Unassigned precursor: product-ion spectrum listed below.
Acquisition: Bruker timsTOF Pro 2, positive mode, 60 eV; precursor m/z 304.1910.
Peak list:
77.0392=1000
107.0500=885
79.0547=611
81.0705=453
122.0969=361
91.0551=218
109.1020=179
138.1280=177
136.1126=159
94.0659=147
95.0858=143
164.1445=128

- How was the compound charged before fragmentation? [M+H]+
- Neutral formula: C18H25NO3
- Structure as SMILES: O=C(O)C1CC2CCCCC2N1CCCOc1ccccc1
